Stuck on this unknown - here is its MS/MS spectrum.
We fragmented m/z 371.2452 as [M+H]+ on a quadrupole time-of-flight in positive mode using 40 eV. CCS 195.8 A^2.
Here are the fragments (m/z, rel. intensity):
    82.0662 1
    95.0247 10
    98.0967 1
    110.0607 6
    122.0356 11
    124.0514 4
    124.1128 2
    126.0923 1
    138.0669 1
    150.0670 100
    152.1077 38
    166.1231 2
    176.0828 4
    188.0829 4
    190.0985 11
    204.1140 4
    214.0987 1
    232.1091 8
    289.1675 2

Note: [M+H]+ assumed; M = 371.2452 - 1.0073 = 370.2379 Da.
Against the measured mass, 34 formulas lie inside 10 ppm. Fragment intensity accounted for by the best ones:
C18H31FN4O3 -0.3 ppm, 100%
C19H35N2O3P -1.6 ppm, 100%
C21H30N4O2 +2.8 ppm, 100%
Fragment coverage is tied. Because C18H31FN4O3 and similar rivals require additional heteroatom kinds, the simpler C21H30N4O2 is chosen (+2.8 ppm; RDBE 9).
Going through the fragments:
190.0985 C10H12N3O+, loss of C11H19NO
152.1077 C9H14NO+, loss of C12H17N3O
150.0670 C7H8N3O+, loss of C14H23NO
122.0356 C5H4N3O+, loss of C16H27NO
95.0247 C4H3N2O+, loss of C17H28N2O
Substructures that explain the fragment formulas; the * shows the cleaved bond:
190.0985 *N(*)c1cncc(OC2CCCCC2)n1
95.0247 *Oc1cncc(*)n1
Answer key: 6-[6-(cyclohexyloxy)pyrazin-2-yl]-1-cyclopropyl-decahydro-1,6-naphthyridin-2-one (C21H30N4O2); SMILES O=C1CCC2CN(c3cncc(OC4CCCCC4)n3)CCC2N1C1CC1
